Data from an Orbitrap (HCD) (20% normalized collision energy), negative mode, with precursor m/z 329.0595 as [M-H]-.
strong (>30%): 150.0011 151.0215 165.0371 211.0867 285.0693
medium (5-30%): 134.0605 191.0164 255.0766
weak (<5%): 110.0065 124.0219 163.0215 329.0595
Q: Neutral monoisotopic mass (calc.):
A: 330.0674
Q: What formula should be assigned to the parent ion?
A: C16H13N2O4S-
Q: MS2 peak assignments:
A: 285.0693 C15H13N2O2S-; 191.0164 C10H7O2S-; 151.0215 C8H7OS-; 150.0011 C7H4NOS-; 134.0605 C8H8NO-
Q: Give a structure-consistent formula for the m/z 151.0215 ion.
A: C8H7OS-
Q: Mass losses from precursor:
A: CO2 (carbon dioxide) to 285.0693
Q: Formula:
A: C16H14N2O4S
Q: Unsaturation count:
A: 11
Q: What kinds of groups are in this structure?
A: carboxylic acid, amide, ketone, thioether, benzene ring, pyridine
Q: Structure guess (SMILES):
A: CC(=O)c1ccc(NC(=O)CSc2ncccc2C(=O)O)cc1
